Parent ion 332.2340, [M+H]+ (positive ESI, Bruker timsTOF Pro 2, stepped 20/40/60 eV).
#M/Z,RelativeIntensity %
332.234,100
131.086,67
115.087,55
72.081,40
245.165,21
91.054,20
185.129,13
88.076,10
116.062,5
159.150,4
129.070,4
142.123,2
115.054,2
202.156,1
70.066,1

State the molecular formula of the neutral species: C19H29N3O2. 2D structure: CC(C)(CNC(=O)NC1CCCc2ccccc21)N1CCOCC1.
